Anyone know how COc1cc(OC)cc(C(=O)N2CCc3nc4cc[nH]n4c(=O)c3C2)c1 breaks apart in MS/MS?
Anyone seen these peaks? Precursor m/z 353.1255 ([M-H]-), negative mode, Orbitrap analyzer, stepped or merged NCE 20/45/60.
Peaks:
Tall | 160.0513 [C8H6N3O-]	180.0659 [C9H10NO3-]	353.1245 [C18H17N4O4-]
Medium | 41.9982 [CNO-]	132.0454 [C8H6NO-]
Short | 131.0376 [C8H5NO-]	132.0567 [C7H6N3-]	187.0624 [C9H7N4O-]
